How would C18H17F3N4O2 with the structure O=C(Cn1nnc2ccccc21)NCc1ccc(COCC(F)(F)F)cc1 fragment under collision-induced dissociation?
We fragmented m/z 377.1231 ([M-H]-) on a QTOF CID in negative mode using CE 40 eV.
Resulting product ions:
short: [90.035]
medium: [68.997 [CF3-], 99.007 [C2H2F3O-], 104.051]
tall: [77.040 [C3H6FO-], 118.042 [C6H4N3-]]
